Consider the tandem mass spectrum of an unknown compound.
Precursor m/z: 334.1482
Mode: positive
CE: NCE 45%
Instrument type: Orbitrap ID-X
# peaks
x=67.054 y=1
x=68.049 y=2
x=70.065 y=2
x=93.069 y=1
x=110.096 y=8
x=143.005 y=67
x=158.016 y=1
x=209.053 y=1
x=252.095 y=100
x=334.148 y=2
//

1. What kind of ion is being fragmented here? [M+H]+
2. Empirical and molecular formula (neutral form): C18H21ClFN3
3. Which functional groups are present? tertiary amine; benzene ring; piperidine; pyrrolidine; pyrazole; aryl fluoride; aryl chloride
4. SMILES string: Cc1cnn(C2CC3CCC(C2)N3Cc2c(F)cccc2Cl)c1
